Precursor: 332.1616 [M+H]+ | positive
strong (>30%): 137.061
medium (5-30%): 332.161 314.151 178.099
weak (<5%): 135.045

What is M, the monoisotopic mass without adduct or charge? 331.1532
Which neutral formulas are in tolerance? C17H21N3O4 (+3.4 ppm), C17H21F4NO (-4.8 ppm), C12H27FNO6P (-5.1 ppm), C14H25N3O4S (-6.8 ppm), C14H23ClFN5O (-9.6 ppm); 44 CHNOPSFCl formulas within 10 ppm
Neutral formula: C17H21N3O4
Compound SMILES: CC(C)c1occc1C(=O)N1CCC(n2cc(C(=O)O)cn2)CC1
Which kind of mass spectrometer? Bruker timsTOF Pro 2
Which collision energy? 20 eV
CCS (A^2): 181.8
